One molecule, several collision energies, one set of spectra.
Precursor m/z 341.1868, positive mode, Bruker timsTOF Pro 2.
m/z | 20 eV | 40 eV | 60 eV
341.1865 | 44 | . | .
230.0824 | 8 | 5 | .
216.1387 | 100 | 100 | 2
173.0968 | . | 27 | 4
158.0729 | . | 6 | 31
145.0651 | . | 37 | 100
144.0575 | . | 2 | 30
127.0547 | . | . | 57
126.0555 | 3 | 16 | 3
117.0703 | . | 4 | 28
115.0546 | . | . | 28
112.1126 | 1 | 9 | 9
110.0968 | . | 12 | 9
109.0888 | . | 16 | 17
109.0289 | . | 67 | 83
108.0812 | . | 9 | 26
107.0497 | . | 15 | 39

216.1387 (C14H18NO+) rules the low-energy spectrum, and 145.0651 (C10H9O+) rules the high-energy one.
Determine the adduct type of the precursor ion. [M+H]+. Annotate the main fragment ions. 216.1387 C14H18NO+, 173.0968 C12H13O+, 158.0729 C11H10O+, 145.0651 C10H9O+, 144.0575 C10H8O+, 127.0547 C10H7+, 126.0555 C6H8NO2+, 117.0703 C9H9+. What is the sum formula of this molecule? C20H24N2O3. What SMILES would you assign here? Cc1ccc(C(=O)NC2CC3(CCN(C)CC3)Oc3ccccc32)o1.
